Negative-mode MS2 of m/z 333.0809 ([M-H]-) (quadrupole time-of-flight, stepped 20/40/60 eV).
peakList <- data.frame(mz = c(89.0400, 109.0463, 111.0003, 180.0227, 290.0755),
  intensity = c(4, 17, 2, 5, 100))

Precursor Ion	C17H15ClFN2O2-
Formula	C17H16ClFN2O2
Rdbe	10
Groups	amide, benzene ring, aryl fluoride, aryl chloride
Smiles	Cc1ccc(F)cc1C(=O)NC(C)(C(N)=O)c1cccc(Cl)c1
